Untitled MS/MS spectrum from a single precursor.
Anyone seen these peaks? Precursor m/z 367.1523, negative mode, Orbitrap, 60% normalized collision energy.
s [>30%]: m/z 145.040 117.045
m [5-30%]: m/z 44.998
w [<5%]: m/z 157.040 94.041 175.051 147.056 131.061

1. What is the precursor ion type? [M-H]-
2. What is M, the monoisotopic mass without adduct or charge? 368.1597
3. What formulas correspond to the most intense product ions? 145.040 C8H5N2O-, 117.045 C7H5N2-
4. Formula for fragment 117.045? C7H5N2-
5. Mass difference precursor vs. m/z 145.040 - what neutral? C10H14N4O2
6. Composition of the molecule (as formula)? C18H20N6O3
7. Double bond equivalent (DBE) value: 12
8. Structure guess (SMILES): O=C(C(O)C(O)c1nc2ccccc2[nH]1)N1CCN(c2ncccn2)CC1
